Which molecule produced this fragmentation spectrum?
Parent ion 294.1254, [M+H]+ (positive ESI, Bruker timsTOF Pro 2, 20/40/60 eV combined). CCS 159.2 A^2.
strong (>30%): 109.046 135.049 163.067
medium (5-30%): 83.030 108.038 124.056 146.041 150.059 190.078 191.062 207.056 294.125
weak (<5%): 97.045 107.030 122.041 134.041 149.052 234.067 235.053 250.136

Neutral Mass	293.1176
Precursor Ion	C14H17FN3O3+
Fragments	234.067 C11H9FN3O2+; 207.056 C10H8FN2O2+; 191.062 C10H8FN2O+; 163.067 C9H8FN2+; 150.059 C8H7FN2+; 149.052 C8H6FN2+; 109.046 C7H6F+; 108.038 C7H5F+
Diagnostic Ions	109.046 = fluorobenzyl
Formula	C14H16FN3O3
Rdbe	8
Groups	amide, benzene ring, aryl fluoride
Name	2-{3-[(4-fluorophenyl)methyl]-5-oxo-4,5-dihydro-1,2,4-oxadiazol-4-yl}-N-propylacetamide
Smiles	O=C(Cn1c(Cc2ccc(F)cc2)noc1=O)NCCC
